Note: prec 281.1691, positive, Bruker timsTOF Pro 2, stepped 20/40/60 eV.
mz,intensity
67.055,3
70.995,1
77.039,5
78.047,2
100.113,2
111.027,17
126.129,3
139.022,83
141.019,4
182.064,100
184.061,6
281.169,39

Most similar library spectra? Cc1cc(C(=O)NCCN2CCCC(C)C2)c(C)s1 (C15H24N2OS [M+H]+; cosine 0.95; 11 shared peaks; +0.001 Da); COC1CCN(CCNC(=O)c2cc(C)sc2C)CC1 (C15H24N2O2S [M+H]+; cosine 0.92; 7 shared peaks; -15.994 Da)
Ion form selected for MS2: [M+H]+
Determine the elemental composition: C15H24N2OS
Which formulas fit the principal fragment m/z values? 182.064 C9H12NOS+; 139.022 C7H7OS+; 111.027 C6H7S+; 67.055 C5H7+
Total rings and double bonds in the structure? 5
Which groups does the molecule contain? amide; tertiary amine; thiophene
Output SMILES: Cc1cc(C(=O)NCCN2CCCCCC2)c(C)s1
